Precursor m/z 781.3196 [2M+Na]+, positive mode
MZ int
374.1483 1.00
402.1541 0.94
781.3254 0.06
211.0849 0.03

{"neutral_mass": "379.1644", "formula": "C20H21N5O3", "groups": "amide, methoxy, benzene ring", "smiles": "COc1ccc(-c2nnn(CC(=O)N3CCc4ccccc4C3)n2)cc1OC", "instrument": "Bruker timsTOF Pro 2", "collision_energy": "20/40/60 eV combined", "ccs": "273.1"}
